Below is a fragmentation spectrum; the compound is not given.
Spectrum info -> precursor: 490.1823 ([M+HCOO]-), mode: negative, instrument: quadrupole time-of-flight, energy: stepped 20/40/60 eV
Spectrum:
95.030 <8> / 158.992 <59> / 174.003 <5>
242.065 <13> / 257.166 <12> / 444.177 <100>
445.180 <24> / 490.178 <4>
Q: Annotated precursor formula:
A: C24H29FN3O5S-
Q: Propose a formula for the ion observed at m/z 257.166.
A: C16H21N2O-
Q: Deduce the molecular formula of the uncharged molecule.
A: C23H28FN3O3S
Q: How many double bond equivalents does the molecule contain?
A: 11
Q: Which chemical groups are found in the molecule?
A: amide; tertiary amine; sulfonamide; benzene ring; piperidine; pyrrolidine; aryl fluoride
Q: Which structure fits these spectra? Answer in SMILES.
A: O=S(=O)(c1ccc(F)cc1)N1CCCC(C(=O)NC2CCN(Cc3ccccc3)C2)C1
